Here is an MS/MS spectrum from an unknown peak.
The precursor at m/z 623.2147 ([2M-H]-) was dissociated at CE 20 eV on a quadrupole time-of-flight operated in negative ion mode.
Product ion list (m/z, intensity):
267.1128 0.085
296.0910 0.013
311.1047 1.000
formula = C17H16N2O4
smiles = Cc1cccc2c1OCCC2NC(=O)c1cccc(C(=O)O)n1
